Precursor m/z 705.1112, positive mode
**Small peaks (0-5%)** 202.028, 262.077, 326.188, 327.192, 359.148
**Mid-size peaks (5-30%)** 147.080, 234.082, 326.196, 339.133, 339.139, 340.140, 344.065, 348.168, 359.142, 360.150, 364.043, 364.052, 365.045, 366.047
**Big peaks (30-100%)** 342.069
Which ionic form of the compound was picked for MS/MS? [2M+Na]+
Formula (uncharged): C14H16ClN3O3S
How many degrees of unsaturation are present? 8
What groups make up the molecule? amide, sulfone, benzene ring, imidazole, aryl chloride
Tentative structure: n1c(NC(=O)C2(S(C)(=O)=O)CCC2)n(C)c2cccc(Cl)c12
Instrument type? Bruker timsTOF Pro 2
Energy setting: 20/40/60 eV combined
CCS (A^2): 286.7
